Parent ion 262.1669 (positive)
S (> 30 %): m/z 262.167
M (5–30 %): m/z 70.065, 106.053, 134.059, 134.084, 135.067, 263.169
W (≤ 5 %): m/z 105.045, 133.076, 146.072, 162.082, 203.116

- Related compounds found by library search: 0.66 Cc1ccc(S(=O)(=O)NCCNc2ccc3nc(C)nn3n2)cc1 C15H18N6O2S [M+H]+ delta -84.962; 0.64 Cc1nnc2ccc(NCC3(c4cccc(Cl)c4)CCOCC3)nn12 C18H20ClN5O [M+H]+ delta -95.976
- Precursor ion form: [M+H]+
- Candidate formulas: C10H20FN5O2 (-1.8 ppm), C13H19N5O (+2.5 ppm), C11H24N3O2P (-3.8 ppm), C13H27NS2 (+4.3 ppm), C12H23NO5 (+7.7 ppm); 7 CHNOPSFCl formulas within 10 ppm
- what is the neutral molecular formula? C13H19N5O
- What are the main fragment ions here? 135.067 C6H7N4+; 70.065 C4H8N+
- Notable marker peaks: 70.065 = pyrrolinium (proline/pyrrolidine immonium)
- Assigned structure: Cc1nc2ccc(N3CCCC3C(C)(C)O)nn2n1
- Instrument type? Bruker timsTOF Pro 2
- Collision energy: stepped 20/40/60 eV
- CCS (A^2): 160.2
